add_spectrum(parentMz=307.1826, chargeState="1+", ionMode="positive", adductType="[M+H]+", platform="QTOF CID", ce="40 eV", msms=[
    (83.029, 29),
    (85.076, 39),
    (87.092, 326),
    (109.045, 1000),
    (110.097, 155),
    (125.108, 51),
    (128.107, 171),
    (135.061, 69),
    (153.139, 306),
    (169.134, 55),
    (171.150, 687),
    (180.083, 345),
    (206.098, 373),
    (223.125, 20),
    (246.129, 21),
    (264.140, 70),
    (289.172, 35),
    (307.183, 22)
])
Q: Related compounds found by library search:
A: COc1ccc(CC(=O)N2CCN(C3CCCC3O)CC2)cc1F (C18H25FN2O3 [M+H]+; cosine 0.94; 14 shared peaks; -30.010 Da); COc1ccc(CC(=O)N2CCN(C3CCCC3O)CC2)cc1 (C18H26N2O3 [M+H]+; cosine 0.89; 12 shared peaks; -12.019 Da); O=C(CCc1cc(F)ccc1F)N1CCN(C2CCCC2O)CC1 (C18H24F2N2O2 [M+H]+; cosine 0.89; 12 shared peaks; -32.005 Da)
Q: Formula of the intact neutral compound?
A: C17H23FN2O2
Q: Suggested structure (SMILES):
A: O=C(Cc1cccc(F)c1)N1CCN(C2CCCC2O)CC1
